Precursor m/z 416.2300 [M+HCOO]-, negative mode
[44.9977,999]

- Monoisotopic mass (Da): 371.2321
- Empirical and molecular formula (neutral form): C20H29N5O2
- Propose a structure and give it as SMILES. c1cccc2c1CN(CCNC(=O)N1CCC(N3CCNC3=O)CC1)CC2
- Instrument: Orbitrap ID-X
- Energy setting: merged NCE 15/20/60
